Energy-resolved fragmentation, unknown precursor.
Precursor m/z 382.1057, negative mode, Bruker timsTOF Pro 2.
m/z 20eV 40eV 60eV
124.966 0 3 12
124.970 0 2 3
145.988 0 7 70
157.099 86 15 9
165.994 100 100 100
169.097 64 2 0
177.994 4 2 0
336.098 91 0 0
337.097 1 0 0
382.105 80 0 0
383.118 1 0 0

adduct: [M+HCOO]-
fragments: 336.098 C13H17F3N3O2S-, 169.097 C8H13N2O2-, 165.994 C5H3F3NS-, 157.099 C7H13N2O2-, 145.988 C5H2F2NS-
formula: C13H18F3N3O2S
smiles: O=C(NCCc1nc(C(F)(F)F)cs1)NC1CCC(O)CC1
